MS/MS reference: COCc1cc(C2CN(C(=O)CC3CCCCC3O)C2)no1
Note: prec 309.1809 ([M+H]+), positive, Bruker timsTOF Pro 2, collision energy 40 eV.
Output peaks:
M/Z | intensity | ion
---: | ---: | ---:
140.0709 | 100 | C7H10NO2+
95.0859 | 79 | C7H11+
169.0975 | 79 | C8H13N2O2+
81.0698 | 33 | C6H9+
82.0286 | 20 | C4H4NO+
109.0763 | 18 | C6H9N2+
79.0543 | 14 | C6H7+
80.0493 | 13 | C5H6N+
67.0542 | 10 | C5H7+
108.0443 | 9 | C6H6NO+
82.0652 | 5 | C5H8N+
92.0493 | 5 | C6H6N+
93.0705 | 5 | C7H9+
105.0698 | 4 | C8H9+
77.0386 | 4 | C6H5+
137.0707 | 4 | C7H9N2O+
Collision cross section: 180.0
